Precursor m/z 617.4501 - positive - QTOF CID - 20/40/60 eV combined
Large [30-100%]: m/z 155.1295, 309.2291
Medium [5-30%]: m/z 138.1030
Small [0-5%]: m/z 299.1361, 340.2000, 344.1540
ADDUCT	[2M+H]+
FORMULA	C16H28N4O2
GROUPS	amide
SMILES	CC(C)c1nnc(CNC(=O)C2CCCOC2C(C)C)n1C
